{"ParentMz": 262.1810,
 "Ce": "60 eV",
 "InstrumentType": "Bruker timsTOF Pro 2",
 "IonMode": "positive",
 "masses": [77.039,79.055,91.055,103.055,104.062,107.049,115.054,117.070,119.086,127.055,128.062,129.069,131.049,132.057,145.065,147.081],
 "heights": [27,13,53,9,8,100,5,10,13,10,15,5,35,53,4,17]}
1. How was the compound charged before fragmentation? [M+H]+
2. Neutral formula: C16H23NO2
3. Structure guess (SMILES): OC1CCCC1CNC1CCCc2ccc(O)cc21
